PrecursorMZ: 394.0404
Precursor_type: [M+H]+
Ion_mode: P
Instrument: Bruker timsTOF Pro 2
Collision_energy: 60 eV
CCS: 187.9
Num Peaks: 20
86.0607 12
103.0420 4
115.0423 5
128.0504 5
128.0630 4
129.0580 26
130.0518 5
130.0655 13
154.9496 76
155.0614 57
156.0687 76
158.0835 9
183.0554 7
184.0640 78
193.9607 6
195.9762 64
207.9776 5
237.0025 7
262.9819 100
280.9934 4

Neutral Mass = 393.0324
Precursor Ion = C16H17BrN3O4+
Formula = C16H16BrN3O4
Groups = carboxylic acid, amide, benzene ring, morpholine, pyrazole, aryl bromide
Smiles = Cc1c(C(=O)N2CCOCC2C(=O)O)cnn1-c1cccc(Br)c1
Name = 4-[1-(3-bromophenyl)-5-methyl-1H-pyrazole-4-carbonyl]morpholine-3-carboxylic acid
